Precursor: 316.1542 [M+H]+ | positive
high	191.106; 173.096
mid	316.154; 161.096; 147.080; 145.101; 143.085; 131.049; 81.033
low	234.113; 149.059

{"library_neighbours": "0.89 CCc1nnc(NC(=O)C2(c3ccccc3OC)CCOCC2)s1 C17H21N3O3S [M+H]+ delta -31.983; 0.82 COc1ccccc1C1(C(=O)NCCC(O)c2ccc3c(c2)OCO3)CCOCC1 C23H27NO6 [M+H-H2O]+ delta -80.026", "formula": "C18H21NO4", "precursor_ion": "C18H22NO4+", "groups": "amide; methoxy; benzene ring; furan", "smiles": "COc1ccccc1C1(C(=O)NCc2ccco2)CCOCC1", "instrument": "Orbitrap ID-X", "collision_energy": "NCE 20%"}
